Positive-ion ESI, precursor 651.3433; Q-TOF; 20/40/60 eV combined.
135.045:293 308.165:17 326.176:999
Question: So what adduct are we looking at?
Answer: [2M+H]+
Question: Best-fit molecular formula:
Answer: C20H23NO3
Question: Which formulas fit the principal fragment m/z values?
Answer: 326.176 C20H24NO3+; 135.045 C8H7O2+
Question: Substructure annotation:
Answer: amide; alcohol; methoxy; benzene ring
Question: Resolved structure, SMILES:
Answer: COc1ccc2c(c1)C(C)CN(C(=O)c1cccc(CO)c1)CC2
